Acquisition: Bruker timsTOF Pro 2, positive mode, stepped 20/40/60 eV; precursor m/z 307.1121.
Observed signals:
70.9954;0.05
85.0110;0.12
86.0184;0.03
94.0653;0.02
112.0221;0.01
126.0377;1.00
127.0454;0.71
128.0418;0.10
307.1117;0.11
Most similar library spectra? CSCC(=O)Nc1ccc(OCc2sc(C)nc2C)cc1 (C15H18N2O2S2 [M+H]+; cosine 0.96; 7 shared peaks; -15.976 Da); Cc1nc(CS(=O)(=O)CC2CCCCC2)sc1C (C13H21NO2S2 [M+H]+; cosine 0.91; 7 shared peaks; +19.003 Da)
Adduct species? [M+H]+
Candidate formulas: C10H21F3N2OS2 (+0.3 ppm), C15H15F5O (+1.7 ppm), C15H18N2O3S (+3.3 ppm), C14H21Cl2FN2 (-5.7 ppm); 54 CHNOPSFCl formulas within 10 ppm
Suggest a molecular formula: C15H18N2O3S
Which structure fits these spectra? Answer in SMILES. COCC(=O)Nc1ccc(OCc2sc(C)nc2C)cc1
